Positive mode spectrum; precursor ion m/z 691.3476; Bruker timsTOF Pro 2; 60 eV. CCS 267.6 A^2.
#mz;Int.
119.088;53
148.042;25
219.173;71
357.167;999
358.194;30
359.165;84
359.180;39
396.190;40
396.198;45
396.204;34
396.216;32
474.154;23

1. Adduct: [2M+Na]+
2. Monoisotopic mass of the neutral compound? 334.1794
3. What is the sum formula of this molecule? C20H22N4O
4. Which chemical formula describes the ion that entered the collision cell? C40H44N8NaO2+
5. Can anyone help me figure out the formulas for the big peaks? 357.167 C20H22N4NaO+
6. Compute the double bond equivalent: 12
7. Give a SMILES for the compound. CCc1c(C(=O)N(C)c2ccc(C)cc2C)cnn1-c1ccccn1
